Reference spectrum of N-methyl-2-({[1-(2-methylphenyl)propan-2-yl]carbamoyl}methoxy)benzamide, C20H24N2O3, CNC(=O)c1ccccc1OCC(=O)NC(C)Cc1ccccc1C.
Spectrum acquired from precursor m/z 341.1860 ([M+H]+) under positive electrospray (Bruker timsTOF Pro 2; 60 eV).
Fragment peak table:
121.0287/9.3 "C7H5O2+";105.0702/100.0 "C8H9+";103.0544/7.4 "C8H7+";79.0540/9.8 "C6H7+";77.0385/9.4 "C6H5+"
Ion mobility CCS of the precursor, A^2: 179.9
